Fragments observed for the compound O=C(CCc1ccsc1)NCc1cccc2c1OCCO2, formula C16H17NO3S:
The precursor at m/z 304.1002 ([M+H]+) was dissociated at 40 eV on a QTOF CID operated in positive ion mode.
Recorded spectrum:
77.0397, 5 "C6H5+"; 91.0551, 4 "C7H7+"; 93.0709, 4 "C7H9+"; 97.0117, 4 "C5H5S+"; 103.0551, 5 "C8H7+"; 105.0344, 5 "C7H5O+"; 111.0272, 4 "C6H7S+"; 121.0656, 4 "C8H9O+"; 139.0221, 15 "C7H7OS+"; 149.0604, 100 "C9H9O2+"
CCS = 164.6
